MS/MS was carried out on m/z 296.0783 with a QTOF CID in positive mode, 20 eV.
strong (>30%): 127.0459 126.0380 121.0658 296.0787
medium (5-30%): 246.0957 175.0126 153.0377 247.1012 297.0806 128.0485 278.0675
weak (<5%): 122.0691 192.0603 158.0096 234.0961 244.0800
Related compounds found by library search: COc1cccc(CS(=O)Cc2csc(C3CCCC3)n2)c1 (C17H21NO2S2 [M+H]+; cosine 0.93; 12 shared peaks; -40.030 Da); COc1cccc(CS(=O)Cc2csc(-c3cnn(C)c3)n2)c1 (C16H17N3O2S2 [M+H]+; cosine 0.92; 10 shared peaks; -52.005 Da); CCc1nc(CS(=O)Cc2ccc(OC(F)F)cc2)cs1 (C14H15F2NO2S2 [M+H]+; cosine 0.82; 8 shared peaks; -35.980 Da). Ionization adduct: [M+H]+. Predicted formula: C14H17NO2S2. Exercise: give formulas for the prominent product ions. 175.0126 C6H9NOS2+, 153.0377 C8H9OS+, 127.0459 C6H9NS+, 126.0380 C6H8NS+, 121.0658 C8H9O+. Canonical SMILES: CCc1nc(CS(=O)Cc2cccc(OC)c2)cs1.
